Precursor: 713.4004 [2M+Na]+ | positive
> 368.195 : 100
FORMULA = C19H27N3O3
FRAGMENTS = 368.195 C19H27N3NaO3+
INSTRUMENT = Bruker timsTOF Pro 2
COLLISION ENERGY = 20/40/60 eV combined
CCS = 268.6
